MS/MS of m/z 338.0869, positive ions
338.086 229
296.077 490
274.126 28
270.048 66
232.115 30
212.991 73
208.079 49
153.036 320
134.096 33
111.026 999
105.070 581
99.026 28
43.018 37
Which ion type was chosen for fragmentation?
[M+H]+
What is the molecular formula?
C16H19NO3S2
Label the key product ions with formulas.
296.077 C14H18NO2S2+; 111.026 C6H7S+; 105.070 C8H9+
Elucidated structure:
CC(=O)c1ccc(CCNS(=O)(=O)CCc2ccccc2)s1
MS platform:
Orbitrap ID-X
Collision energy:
15% (normalized)
